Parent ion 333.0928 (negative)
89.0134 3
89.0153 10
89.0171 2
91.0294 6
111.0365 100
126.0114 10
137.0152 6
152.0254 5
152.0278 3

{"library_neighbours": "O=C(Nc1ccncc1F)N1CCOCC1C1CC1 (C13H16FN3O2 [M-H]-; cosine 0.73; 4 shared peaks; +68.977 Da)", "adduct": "[M-H]-", "candidate_formulas": "C16H16ClFN4O (+1.2 ppm), C16H24ClFS2 (+2.6 ppm), C15H20ClFO5 (+5.2 ppm), C9H21ClFN4O4P (+8.3 ppm), C10H23O10P (-8.4 ppm); 88 CHNOPSFCl formulas within 10 ppm", "formula": "C16H16ClFN4O", "fragments": "126.0114 C6H5ClN-; 111.0365 C5H4FN2-; 91.0294 C5H3N2-", "smiles": "O=C(Nc1ccncc1F)N1CCN(c2cccc(Cl)c2)CC1", "instrument": "Bruker timsTOF Pro 2", "collision_energy": "60 eV", "ccs": "182.6"}
